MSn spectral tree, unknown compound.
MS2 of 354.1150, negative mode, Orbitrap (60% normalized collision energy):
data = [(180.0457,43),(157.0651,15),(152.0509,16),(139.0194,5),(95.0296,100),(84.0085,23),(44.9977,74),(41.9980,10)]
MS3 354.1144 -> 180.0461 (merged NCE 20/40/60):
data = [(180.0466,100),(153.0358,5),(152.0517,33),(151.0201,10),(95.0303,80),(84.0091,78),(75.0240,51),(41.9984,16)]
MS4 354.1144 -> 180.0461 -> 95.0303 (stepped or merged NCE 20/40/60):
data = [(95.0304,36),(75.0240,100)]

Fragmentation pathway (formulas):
C20H17FNO4- -(C11H10O2)-> C9H7FNO2- -(C3H3NO2)-> C6H4F-
PRECURSOR_TYPE: [M+HCOO]-
Formula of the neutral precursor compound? C19H16FNO2
Structure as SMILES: c1cc(C(O)CNC(=O)c2cccc(F)c2)c2ccccc2c1
